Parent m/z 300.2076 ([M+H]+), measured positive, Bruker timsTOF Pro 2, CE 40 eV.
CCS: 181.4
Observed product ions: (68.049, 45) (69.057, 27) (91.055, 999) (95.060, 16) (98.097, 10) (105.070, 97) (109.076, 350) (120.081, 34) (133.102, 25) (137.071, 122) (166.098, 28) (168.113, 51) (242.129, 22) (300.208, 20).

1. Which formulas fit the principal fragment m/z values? 137.071 C7H9N2O+, 109.076 C6H9N2+, 91.055 C7H7+
2. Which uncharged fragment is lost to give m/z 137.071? C11H17N
3. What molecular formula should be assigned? C18H25N3O
4. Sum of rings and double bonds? 8
5. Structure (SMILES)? Cc1nn(C)cc1CC(=O)N(C)C(c1ccccc1)C(C)C
